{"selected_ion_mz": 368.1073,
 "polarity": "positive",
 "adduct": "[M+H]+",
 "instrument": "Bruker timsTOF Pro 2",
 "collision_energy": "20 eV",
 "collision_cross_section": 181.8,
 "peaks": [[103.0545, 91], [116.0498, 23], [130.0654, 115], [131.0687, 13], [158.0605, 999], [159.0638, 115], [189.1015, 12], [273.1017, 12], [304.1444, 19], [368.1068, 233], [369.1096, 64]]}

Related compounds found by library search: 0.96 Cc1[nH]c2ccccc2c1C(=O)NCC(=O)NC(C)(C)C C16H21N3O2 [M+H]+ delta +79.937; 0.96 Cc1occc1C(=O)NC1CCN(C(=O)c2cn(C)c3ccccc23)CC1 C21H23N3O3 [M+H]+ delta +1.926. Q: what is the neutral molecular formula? C19H17N3O3S. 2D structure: CN(Cc1coc(-c2ccccc2)n1)S(=O)(=O)Cc1ccccc1C#N.
